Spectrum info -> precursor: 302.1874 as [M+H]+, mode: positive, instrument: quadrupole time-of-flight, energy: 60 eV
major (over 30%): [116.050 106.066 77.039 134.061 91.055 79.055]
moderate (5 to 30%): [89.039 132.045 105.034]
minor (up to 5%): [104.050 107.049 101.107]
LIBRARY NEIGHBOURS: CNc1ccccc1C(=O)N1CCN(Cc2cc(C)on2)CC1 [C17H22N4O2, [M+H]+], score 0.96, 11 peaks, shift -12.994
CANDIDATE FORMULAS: C12H26F3N3S (+0.6 ppm), C16H28ClNO2 (-2.4 ppm), C17H23N3O2 (+3.6 ppm), C12H23F4N3O (+8.0 ppm); 17 CHNOPSFCl formulas within 10 ppm
FORMULA: C17H23N3O2
DIAGNOSTIC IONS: 105.034 = benzoyl; 77.039 = phenyl
GROUPS: amide; aniline nitrogen; benzene ring
SMILES: CNc1ccccc1C(=O)N1CCCN(C(=O)C2CC2)CC1
NAME: 2-(4-cyclopropanecarbonyl-1,4-diazepane-1-carbonyl)-N-methylaniline
